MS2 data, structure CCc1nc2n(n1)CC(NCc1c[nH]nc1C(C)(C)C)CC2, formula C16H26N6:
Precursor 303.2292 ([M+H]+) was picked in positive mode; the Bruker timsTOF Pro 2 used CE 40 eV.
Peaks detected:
picco 83.0605: 5; picco 95.0606: 14; picco 112.0872: 2; picco 122.0843: 48; picco 124.0871: 9; picco 137.1078: 100; picco 150.1034: 25; picco 167.1296: 31
